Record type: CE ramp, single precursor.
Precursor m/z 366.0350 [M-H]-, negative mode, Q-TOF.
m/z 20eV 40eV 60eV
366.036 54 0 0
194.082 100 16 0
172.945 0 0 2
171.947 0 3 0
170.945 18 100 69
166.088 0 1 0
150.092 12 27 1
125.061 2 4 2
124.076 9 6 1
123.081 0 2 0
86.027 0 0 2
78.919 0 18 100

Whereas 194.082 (C10H12NO3-) is the most intense fragment under gentle conditions, 78.919 (Br-) prevails under harsh ones.
- Provide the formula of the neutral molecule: C16H18BrNO4
- Enter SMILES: C1(C(=O)NCC(Oc2ccc(Br)cc2)C(=O)O)CC=CCC1
